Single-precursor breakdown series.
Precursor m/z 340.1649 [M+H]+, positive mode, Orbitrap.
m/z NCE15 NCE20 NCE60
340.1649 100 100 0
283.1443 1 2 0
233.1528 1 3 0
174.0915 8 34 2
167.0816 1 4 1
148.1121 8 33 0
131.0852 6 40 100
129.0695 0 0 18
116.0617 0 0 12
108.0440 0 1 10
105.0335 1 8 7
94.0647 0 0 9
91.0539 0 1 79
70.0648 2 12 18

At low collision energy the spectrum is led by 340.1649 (C19H22N3O3+); at high energy, 131.0852 (C10H11+) takes over.
Q: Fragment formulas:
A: 174.0915 C11H12NO+; 148.1121 C10H14N+; 131.0852 C10H11+; 129.0695 C10H9+; 116.0617 C9H8+; 91.0539 C7H7+; 70.0648 C4H8N+
Q: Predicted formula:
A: C19H21N3O3
Q: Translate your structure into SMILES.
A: NC(=O)COc1ccc(NC(=O)N2CCCC2c2ccccc2)cc1
